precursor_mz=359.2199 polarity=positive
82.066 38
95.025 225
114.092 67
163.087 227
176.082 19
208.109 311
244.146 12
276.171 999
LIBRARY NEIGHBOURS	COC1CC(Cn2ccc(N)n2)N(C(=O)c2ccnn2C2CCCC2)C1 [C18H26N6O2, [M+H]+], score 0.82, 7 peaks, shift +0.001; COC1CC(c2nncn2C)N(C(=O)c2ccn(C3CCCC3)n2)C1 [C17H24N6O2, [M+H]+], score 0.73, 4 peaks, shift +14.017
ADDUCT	[M+H]+
NEUTRAL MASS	358.2117
FORMULA	C18H26N6O2
FRAGMENTS	276.171 C15H22N3O2+; 208.109 C10H14N3O2+; 163.087 C9H11N2O+; 114.092 C6H12NO+; 95.025 C4H3N2O+; 82.066 C5H8N+
RDBE	9
GROUPS	amide, methoxy, pyrrolidine, pyrazole
SMILES	COC1CC(Cn2ccc(N)n2)N(C(=O)c2ccn(C3CCCC3)n2)C1
INSTRUMENT	Bruker timsTOF Pro 2
COLLISION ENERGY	40 eV
CCS	191.6
